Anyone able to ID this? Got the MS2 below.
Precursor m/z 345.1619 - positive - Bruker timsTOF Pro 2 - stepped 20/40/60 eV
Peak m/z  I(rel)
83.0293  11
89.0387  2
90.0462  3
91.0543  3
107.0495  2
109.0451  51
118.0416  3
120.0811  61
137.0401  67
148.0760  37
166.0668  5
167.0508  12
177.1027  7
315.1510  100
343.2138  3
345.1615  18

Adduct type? [M+H]+
Monoisotopic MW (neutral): 344.1536
Write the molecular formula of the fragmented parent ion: C19H22FN2O3+
Formula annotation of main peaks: 315.1510 C18H20FN2O2+; 148.0760 C9H10NO+; 137.0401 C8H6FO+; 120.0811 C8H10N+; 109.0451 C7H6F+
Looking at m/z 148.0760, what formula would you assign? C9H10NO+
What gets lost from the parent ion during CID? CH2O (formaldehyde) to 315.1510
Marker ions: 109.0451 = fluorobenzyl, 91.0543 = benzyl/tropylium
Give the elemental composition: C19H21FN2O3
What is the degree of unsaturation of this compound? 10
Detected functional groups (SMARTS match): amide, tertiary amine, benzene ring, aryl fluoride
Molecular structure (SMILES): CNC(=O)c1ccc(CN(C)Cc2cc(F)cc3c2OCOC3)cc1
Compound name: 4-({[(6-fluoro-2,4-dihydro-1,3-benzodioxin-8-yl)methyl](methyl)amino}methyl)-N-methylbenzamide
